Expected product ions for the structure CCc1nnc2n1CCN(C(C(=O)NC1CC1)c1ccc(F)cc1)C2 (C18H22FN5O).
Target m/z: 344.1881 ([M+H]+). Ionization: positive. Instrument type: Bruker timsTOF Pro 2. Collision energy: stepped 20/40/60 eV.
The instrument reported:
Large: 344.190 [C18H23FN5O+]
Medium: 109.046 [C7H6F+] / 121.046 [C8H6F+] / 124.088 / 137.083 [C6H9N4+] / 147.061 [C10H8F+] / 151.099 / 152.106 / 153.114 [C7H13N4+] / 164.088 [C10H11FN+] / 259.136 [C14H16FN4+]
Small: 110.072 [C5H8N3+] / 122.050 / 127.055 / 146.053 [C10H7F+] / 148.057 [C9H7FN+]
CCS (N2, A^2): 181.1
